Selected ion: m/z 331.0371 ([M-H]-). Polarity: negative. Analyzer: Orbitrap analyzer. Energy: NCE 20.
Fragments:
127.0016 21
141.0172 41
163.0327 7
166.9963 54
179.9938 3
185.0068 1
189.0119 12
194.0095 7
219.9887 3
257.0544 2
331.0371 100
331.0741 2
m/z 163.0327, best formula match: C8H7N2S-
Molecular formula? C16H13FN2OS2
RDBE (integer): 11
Which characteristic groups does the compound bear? amide, thioether, benzene ring, thiazole, aryl fluoride
Which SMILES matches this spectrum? Cc1nc2cc(NC(=O)CSc3ccc(F)cc3)ccc2s1
